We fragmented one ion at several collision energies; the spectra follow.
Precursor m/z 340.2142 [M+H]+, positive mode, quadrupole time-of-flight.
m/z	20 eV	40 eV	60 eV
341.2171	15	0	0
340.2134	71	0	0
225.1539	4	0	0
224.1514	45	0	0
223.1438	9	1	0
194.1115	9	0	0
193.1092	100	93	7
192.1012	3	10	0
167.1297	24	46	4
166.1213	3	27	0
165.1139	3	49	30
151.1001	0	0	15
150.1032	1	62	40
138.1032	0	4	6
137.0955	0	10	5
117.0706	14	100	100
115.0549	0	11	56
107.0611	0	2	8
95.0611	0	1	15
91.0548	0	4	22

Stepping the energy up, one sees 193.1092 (C9H13N4O+) lose its lead to 117.0706 (C9H9+).
fragments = 224.1514 C10H18N5O+, 193.1092 C9H13N4O+, 167.1297 C8H15N4+, 165.1139 C8H13N4+, 151.1001 C7H11N4+, 150.1032 C8H12N3+, 117.0706 C9H9+, 115.0549 C9H7+
formula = C19H25N5O
smiles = Cc1cc(CNC(=O)N(C)C2CCc3ccccc32)nc(N(C)C)n1
